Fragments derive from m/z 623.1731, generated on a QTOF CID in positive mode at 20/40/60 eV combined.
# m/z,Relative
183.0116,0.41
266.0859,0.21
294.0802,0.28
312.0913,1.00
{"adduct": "[2M+H]+", "formula": "C14H17NO5S", "fragments": "294.0802 C14H16NO4S+, 183.0116 C8H7O3S+", "smiles": "CS(=O)(=O)c1cccc(C(=O)N2CCCC(C(=O)O)C2)c1"}
